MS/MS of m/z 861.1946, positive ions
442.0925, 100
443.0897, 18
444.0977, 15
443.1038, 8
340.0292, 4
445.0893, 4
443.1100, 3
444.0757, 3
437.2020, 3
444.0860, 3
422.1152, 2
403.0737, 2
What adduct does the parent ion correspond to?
[2M+Na]+
Formula:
C23H18ClN3O3
Which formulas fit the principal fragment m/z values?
442.0925 C23H18ClN3NaO3+
Instrument:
Bruker timsTOF Pro 2
Collision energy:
60 eV
Collision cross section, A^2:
282.3
